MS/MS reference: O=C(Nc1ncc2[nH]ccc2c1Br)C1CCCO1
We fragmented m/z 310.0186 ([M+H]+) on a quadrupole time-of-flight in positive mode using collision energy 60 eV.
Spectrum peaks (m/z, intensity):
• 105.0444 → 10,
• 106.0531 → 41,
• 116.0370 → 74 "C7H4N2+",
• 133.0641 → 77,
• 194.9558 → 100 "C7H4BrN2+",
• 211.9813 → 29 "C7H7BrN3+"
Collision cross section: 157.1
